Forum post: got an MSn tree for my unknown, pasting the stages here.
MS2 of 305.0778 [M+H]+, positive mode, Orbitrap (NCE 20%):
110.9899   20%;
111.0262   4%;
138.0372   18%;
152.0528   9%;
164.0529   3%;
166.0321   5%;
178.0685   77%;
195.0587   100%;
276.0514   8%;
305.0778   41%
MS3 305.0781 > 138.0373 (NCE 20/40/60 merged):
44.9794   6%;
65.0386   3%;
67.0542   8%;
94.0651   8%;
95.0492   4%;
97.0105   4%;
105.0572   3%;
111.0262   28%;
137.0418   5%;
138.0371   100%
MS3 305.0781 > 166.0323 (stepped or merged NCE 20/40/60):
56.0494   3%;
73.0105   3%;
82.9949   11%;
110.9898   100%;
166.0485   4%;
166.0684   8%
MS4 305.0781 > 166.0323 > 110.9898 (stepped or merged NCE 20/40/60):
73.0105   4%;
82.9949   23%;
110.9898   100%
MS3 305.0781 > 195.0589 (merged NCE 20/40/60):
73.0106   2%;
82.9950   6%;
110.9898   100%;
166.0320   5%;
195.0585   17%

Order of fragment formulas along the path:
C15H17N2OS2+ -(C8H9NOS)-> C7H8NS+
C15H17N2OS2+ -(C7H9NS)-> C8H8NOS+ -(C3H5N)-> C5H3OS+
C15H17N2OS2+ -(C6H6S)-> C9H11N2OS+
1. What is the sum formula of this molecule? C15H16N2OS2
2. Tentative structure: O=C(c1ccsc1)N1CC(N2CCc3sccc3C2)C1
